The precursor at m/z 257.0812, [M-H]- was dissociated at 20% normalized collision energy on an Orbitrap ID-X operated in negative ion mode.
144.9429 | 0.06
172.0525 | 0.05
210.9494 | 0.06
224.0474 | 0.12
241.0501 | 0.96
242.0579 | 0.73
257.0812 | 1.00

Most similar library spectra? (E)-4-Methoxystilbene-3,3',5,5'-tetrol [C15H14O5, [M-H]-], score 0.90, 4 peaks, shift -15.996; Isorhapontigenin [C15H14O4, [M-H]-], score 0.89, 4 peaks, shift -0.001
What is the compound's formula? C15H14O4
What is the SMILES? COc1ccc(C=Cc2cc(O)cc(O)c2)cc1O
What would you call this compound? Rhapontigenin
The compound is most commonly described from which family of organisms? Polygonaceae
